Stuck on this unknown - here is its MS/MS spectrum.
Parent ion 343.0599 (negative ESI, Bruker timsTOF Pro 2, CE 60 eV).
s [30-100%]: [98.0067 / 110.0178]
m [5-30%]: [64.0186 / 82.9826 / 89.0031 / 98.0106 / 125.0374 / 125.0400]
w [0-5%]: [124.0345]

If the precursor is [M-H]-, then M = 343.0599 + 1.0073 = 344.0672 Da.
Against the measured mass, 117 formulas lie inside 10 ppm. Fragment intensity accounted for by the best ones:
C12H11F3N6OS +1.3 ppm, 100%
C13H16N2O7S -1.9 ppm, 100%
C9H12F4N6O2S -2.0 ppm, 100%
C14H17FN2O3S2 +2.1 ppm, 100%
C9H10ClFN10O2 +3.2 ppm, 100%
Same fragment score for C14H17FN2O3S2 and C13H16N2O7S; reported formula C14H17FN2O3S2 (error +2.1 ppm, RDBE 7).
Working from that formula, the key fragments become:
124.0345 C7H8S-, loss of C7H8FN2O3S
110.0178 C6H3FO-, loss of C8H13N2O2S2
98.0067 C4H4NS-, loss of C10H12FNO3S
89.0031 C6HO-, loss of C8H15FN2O2S2
Putative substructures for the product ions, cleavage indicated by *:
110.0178 *Oc1cc(*)ccc1F
98.0067 *c1ncc(C)s1
The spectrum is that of 4-fluoro-3-methoxy-N-[2-(5-methyl-1,3-thiazol-2-yl)propan-2-yl]benzene-1-sulfonamide, C14H17FN2O3S2, SMILES COc1cc(S(=O)(=O)NC(C)(C)c2ncc(C)s2)ccc1F.
